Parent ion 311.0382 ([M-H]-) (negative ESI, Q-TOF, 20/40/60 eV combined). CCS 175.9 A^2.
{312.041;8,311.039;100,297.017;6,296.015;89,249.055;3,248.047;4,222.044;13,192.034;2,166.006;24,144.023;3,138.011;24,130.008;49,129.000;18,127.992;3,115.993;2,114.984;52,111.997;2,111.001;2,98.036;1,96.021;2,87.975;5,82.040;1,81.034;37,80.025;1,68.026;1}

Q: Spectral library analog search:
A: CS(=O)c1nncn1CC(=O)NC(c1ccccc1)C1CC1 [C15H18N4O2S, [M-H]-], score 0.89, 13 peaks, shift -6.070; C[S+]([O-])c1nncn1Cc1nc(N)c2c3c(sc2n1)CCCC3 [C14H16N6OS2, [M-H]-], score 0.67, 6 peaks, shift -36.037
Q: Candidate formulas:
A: C17H12O4S (-0.5 ppm), C11H11F3O7 (-0.7 ppm), C10H7ClF2N8 (+1.4 ppm), C12H13ClN4O2S (+2.2 ppm), C8H12F4O8 (-4.3 ppm); 80 CHNOPSFCl formulas within 10 ppm
Q: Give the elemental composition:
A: C12H13ClN4O2S
Q: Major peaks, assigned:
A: 296.015 C11H9ClN4O2S-; 138.011 C7H5ClN-; 130.008 C3H4N3OS-
Q: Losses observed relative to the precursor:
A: CH3 (a methyl radical) to 296.015
Q: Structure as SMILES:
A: CS(=O)c1nncn1CC(=O)NCc1ccc(Cl)cc1
